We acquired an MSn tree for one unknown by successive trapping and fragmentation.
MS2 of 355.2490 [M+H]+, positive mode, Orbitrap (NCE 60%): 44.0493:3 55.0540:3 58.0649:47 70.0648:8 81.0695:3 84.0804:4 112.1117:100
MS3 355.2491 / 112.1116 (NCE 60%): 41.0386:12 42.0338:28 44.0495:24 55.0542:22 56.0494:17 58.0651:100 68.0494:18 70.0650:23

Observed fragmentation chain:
C21H31N4O+, minus C14H17N3O gives C7H14N+
{"formula": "C21H30N4O", "smiles": "Cc1ccc2[nH]c(C(=O)N3CCN(CC4CCCCN4C)CC3)cc2c1"}
